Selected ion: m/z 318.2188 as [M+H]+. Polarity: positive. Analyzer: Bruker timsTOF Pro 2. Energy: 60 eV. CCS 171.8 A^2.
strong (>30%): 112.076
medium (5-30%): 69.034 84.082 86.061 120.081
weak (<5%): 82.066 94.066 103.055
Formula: C18H27N3O2
Smiles: CC(CC(=O)Nc1ccc(CCN(C)C)cc1)N1CCCC1=O
